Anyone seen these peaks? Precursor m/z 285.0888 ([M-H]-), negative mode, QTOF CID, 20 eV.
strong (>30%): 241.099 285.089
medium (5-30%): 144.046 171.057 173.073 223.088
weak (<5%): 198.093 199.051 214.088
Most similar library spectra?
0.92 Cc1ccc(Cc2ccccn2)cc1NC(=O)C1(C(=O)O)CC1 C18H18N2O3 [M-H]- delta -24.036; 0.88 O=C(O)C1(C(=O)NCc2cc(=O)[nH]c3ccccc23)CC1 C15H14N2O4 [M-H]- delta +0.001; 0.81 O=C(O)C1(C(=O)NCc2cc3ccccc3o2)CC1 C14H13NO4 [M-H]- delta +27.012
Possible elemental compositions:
C15H14N2O4 (+2.5 ppm), C9H23N2O2PS2 (+7.8 ppm), C8H19FN4O2S2 (+9.5 ppm); 39 CHNOPSFCl formulas within 10 ppm
What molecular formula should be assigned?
C15H14N2O4
Formula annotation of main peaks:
241.099 C14H13N2O2-, 223.088 C14H11N2O-, 173.073 C10H9N2O-
Predicted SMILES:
C(=O)(O)C1CC1C(=O)NCc1cc(=O)[nH]c2ccccc12
